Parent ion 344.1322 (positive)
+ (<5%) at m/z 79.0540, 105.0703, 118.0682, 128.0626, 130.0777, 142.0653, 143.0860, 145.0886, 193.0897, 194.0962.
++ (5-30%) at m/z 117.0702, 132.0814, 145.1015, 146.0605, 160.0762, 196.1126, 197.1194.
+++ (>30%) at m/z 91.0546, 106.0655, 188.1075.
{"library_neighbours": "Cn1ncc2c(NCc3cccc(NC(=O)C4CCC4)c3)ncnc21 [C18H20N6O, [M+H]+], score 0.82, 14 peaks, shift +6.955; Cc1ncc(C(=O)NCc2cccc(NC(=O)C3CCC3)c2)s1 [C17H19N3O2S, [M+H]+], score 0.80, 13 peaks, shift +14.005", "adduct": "[M+H]+", "candidate_formulas": "C19H21NO3S (+2.1 ppm), C11H26ClN5OS2 (-5.3 ppm), C10H18N9O3P (-6.1 ppm), C12H18FN7O2S (+6.6 ppm); 63 CHNOPSFCl formulas within 10 ppm", "formula": "C19H21NO3S", "fragments": "188.1075 C12H14NO+; 106.0655 C7H8N+; 91.0546 C7H7+", "smiles": "O=C(Nc1cccc(CS(=O)(=O)Cc2ccccc2)c1)C1CCC1", "instrument": "Bruker timsTOF Pro 2", "collision_energy": "40 eV", "ccs": "182.0"}
